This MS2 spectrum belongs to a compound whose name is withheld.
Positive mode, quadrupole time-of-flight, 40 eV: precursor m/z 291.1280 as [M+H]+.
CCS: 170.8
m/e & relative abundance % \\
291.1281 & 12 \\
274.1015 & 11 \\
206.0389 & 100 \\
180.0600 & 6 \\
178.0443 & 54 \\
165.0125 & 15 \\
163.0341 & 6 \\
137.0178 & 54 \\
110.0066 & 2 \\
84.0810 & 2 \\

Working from [M+H]+: M = 291.1280 - 1.0073 = 290.1207 Da.
Elemental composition C14H18N4OS (+2.0 ppm, RDBE 8), picked from 29 formulas within 10 ppm.
Going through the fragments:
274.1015 C14H16N3OS+, loss of ammonia (H3N)
206.0389 C9H8N3OS+, loss of C5H11N
180.0600 C8H10N3S+, loss of C6H9NO
178.0443 C8H8N3S+, loss of C6H11NO
163.0341 C8H7N2S+, loss of C6H12N2O
Substructure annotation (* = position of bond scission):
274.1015 *c1nc(C)nc2sc(C(=O)N3CCCC3C)c(C)c12
206.0389 *C(=O)c1sc2nc(C)nc(N)c2c1C
180.0600 *c1sc2nc(C)nc(N)c2c1C
178.0443 *c1sc2nc(C)nc(N)c2c1C
We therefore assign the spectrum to Cc1nc(N)c2c(C)c(C(=O)N3CCCC3C)sc2n1, a compound of formula C14H18N4OS.
